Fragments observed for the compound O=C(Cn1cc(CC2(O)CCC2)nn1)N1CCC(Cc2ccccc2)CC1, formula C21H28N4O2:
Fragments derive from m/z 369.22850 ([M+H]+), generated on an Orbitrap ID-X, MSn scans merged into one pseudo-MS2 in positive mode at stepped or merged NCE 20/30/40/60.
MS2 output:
56.04944 : 301
70.06502 : 119
82.06503 : 203
91.05415 : 353
120.08076 : 440
128.06206 : 87
174.12781 : 999
176.14343 : 634
188.14337 : 547
216.13848 : 136
351.21767 : 504
369.22809 : 164
